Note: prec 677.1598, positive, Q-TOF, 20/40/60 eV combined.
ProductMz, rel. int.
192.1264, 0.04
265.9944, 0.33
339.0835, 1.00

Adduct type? [2M+H]+. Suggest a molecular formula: C15H18N2O3S2. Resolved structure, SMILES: C(=O)(c1ccc(NS(=O)(=O)c2cccs2)cc1)N(CC)CC. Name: N,N-diethyl-4-(thiophene-2-sulfonamido)benzamide.
